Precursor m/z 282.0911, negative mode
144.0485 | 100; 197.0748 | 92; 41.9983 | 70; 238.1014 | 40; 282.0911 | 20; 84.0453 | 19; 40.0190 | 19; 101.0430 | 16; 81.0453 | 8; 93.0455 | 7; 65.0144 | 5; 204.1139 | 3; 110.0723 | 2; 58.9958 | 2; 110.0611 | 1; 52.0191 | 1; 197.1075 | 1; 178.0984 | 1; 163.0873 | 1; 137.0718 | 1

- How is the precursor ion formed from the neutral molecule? [M-H]-
- Neutral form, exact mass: 283.0991
- What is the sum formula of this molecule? C12H17N3O3S
- What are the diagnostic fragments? 41.9983 = cyanate
- Structure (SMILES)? O=C(O)c1cc(CCNC(=O)C2CCSCC2)[nH]n1
- Instrument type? Orbitrap ID-X, MSn scans merged into one pseudo-MS2
- Collision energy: NCE 20/30/40/60 merged
